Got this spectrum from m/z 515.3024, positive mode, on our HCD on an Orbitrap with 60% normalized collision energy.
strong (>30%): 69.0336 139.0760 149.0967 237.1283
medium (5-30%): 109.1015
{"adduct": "[M+H-H2O]+", "candidate_formulas": "C29H37FN8O (-3.3 ppm), C30H44O8 (+3.9 ppm), C18H42F2N10O4S (-4.2 ppm), C28H46F2O5S (+4.3 ppm); 99 CHNOPSFCl formulas within 5 ppm", "formula": "C30H44O8", "fragments": "149.0967 C10H13O+, 139.0760 C8H11O2+, 69.0336 C4H5O+", "class": "Lipids and lipid-like molecules > Prenol lipids", "name": "Ganoderic Acid G", "smiles": "CC(CC(=O)CC(C)C1CC(=O)C2(C)C3=C(C(=O)C(O)C12C)C1(C)CCC(O)C(C)(C)C1CC3O)C(=O)O", "main_family": "Ganodermataceae"}
